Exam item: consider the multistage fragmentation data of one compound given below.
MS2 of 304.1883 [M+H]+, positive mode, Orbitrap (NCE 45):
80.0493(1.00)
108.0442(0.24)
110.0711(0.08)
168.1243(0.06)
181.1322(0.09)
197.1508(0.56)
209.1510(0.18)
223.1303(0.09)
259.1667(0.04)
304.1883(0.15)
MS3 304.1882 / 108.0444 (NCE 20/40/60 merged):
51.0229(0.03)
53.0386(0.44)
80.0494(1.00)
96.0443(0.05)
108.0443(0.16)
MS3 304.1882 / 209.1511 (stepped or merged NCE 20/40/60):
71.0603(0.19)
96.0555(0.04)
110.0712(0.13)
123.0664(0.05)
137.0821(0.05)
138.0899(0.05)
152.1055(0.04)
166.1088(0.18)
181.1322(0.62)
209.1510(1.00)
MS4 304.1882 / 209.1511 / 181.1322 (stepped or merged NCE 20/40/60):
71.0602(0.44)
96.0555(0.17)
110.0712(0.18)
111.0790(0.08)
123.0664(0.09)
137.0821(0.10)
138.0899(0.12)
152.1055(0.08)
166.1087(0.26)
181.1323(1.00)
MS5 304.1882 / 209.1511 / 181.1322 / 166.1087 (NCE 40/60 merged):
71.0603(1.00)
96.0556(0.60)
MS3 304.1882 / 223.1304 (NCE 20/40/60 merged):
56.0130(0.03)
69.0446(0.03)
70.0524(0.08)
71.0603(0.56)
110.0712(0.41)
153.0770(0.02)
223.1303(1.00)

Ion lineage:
C14H22N7O+, minus C8H16N6 gives C6H6NO+
C14H22N7O+, minus C5H5NO gives C9H17N6+, minus CH2N gives C8H15N5+, minus CH3 gives C7H12N5+
C14H22N7O+, minus C5H7N gives C9H15N6O+
Suggest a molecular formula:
C14H21N7O
Enter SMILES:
CN(C)c1nc(CNC(=O)Cn2cccc2)nc(N(C)C)n1
